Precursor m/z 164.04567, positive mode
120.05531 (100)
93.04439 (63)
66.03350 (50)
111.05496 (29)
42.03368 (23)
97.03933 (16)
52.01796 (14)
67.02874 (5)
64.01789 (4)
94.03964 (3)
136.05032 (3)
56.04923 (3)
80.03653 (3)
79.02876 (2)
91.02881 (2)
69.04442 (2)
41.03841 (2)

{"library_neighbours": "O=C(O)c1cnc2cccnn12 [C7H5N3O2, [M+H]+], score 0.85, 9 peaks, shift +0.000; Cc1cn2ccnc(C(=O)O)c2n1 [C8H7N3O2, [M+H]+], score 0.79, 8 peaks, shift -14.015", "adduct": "[M+H]+", "candidate_formulas": "C7H5N3O2 (+1.3 ppm)", "formula": "C7H5N3O2", "rdbe": "7", "smiles": "O=C(O)c1nccn2ccnc12", "name": "Imidazo[1,2-a]pyrazine-8-carboxylic acid", "instrument": "Orbitrap ID-X", "collision_energy": "60% (normalized)"}
